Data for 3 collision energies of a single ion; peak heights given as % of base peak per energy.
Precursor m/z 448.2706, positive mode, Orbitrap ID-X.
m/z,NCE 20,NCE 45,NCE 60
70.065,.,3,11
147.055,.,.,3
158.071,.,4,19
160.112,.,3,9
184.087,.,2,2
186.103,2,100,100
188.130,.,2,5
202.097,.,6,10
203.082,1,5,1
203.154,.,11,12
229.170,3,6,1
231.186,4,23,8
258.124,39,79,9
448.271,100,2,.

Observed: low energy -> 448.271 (C26H34N5O2+) base peak; high energy -> 186.103 (C11H12N3+) base peak.
adduct	[M+H]+
fragments	258.124 C14H16N3O2+, 231.186 C15H23N2+, 203.154 C13H19N2+, 202.097 C11H12N3O+, 186.103 C11H12N3+, 158.071 C9H8N3+, 70.065 C4H8N+
formula	C26H33N5O2
smiles	CCOC(=O)c1nc(NCCCN2CCN(c3cc(C)ccc3C)CC2)c2ccccc2n1
name	ethyl 4-({3-[4-(2,5-dimethylphenyl)piperazin-1-yl]propyl}amino)quinazoline-2-carboxylate
